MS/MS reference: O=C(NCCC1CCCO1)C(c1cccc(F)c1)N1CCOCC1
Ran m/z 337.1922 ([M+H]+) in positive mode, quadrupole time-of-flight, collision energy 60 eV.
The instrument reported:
peak_mz;rel_int;assignment
109.046;100;C7H6F+
194.098;84;C11H13FNO+
103.055;77;
123.061;66;
135.049;29;C8H6FN+
150.073;20;C9H9FN+
77.039;13;C6H5+
133.045;8;C9H6F+
83.029;5;
122.041;5;C7H5FN+
79.054;3;C6H7+
148.057;3;C9H7FN+
138.073;3;C8H9FN+
149.064;2;C9H8FN+
